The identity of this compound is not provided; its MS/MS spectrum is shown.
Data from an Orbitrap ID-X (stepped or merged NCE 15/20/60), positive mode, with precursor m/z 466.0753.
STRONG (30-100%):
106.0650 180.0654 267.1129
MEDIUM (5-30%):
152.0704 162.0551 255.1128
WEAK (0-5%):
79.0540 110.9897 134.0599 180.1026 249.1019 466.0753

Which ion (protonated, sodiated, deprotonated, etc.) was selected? [M+H]+. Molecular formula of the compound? C23H20BrN3O3. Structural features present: amide; benzene ring; pyridine; aryl bromide. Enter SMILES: O=C(NCc1ccc(NC(=O)c2cc3c([nH]c2=O)CCC3)cc1)c1ccc(Br)cc1.
